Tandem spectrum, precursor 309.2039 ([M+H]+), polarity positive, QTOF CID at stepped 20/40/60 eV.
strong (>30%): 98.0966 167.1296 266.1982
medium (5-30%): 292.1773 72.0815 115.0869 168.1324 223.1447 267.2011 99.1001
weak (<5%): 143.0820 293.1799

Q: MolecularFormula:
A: C14H24N6O2
Q: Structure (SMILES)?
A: n1(CC2CCN(C(=O)C(CCC)NC(N)=O)CC2)cncn1
